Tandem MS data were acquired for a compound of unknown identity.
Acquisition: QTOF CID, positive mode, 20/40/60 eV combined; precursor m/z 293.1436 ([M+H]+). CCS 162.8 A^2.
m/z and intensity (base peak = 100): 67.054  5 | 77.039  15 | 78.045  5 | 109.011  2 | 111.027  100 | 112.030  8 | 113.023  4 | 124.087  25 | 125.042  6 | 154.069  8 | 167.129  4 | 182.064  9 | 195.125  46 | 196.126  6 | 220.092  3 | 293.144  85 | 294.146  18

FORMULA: C14H20N4OS
NAME: 2-(3-ethyl-1H-1,2,4-triazol-5-yl)-4-[2-(thiophen-2-yl)ethyl]morpholine
SMILES: CCc1n[nH]c(C2CN(CCc3cccs3)CCO2)n1
